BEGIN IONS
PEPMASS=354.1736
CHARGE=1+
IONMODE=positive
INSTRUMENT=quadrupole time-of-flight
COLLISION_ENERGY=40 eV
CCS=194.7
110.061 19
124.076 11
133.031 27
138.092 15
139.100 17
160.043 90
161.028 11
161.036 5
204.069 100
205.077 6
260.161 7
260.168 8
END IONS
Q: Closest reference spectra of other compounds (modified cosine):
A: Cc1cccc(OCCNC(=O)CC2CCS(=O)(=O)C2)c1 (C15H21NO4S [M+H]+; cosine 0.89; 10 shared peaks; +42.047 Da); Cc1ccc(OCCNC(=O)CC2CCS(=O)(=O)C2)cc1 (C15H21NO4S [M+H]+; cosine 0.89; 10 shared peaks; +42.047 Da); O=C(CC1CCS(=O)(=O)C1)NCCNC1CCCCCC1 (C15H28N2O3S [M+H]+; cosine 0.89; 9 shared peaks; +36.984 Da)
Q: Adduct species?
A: [M+H]+
Q: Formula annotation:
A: C18H27NO4S
Q: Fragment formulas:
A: 204.069 C8H14NO3S+; 160.043 C6H10NO2S+; 133.031 C5H9O2S+
Q: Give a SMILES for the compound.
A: CC(C)(C)c1ccc(OCCNC(=O)CC2CCS(=O)(=O)C2)cc1
